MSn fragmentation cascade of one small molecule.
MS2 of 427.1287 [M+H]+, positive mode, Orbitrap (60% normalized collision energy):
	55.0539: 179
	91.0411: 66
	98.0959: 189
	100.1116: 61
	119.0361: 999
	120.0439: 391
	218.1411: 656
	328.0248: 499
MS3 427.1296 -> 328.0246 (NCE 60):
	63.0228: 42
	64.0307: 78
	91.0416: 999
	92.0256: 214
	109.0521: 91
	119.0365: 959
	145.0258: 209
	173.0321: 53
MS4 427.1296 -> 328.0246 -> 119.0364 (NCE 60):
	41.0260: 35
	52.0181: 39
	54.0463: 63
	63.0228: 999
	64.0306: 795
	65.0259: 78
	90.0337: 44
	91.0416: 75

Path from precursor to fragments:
C20H22F3N2O3S+ -(C6H13N)-> C14H9F3NO3S+ -(C7H4F3O2S)-> C7H5NO+
FORMULA: C20H21F3N2O3S
SMILES: O=C(c1ccc(NS(=O)(=O)c2cccc(C(F)(F)F)c2)cc1)N1CCCCCC1
